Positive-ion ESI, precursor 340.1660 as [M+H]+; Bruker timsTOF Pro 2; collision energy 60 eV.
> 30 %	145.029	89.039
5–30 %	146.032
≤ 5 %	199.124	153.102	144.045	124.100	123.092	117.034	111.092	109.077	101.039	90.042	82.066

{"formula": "C19H21N3O3", "smiles": "Cc1nn(C)c(C)c1C1COCCN1C(=O)c1cc2ccccc2o1"}
